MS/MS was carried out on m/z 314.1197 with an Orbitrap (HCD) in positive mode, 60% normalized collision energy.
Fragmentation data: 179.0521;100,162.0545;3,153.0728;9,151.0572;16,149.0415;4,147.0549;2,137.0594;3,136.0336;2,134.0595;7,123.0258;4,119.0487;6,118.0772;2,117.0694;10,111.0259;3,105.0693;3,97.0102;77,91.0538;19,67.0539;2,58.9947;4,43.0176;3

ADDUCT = [M+H]+
NEUTRAL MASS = 313.1136
PRECURSOR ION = C18H20NO2S+
FRAGMENTS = 179.0521 C10H11OS+, 97.0102 C5H5S+, 91.0538 C7H7+
FORMULA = C18H19NO2S
RDBE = 10
GROUPS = amide, ketone, benzene ring, thiophene
SMILES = CC(=O)c1cccc(NC(=O)c2csc3c2CCC(C)C3)c1
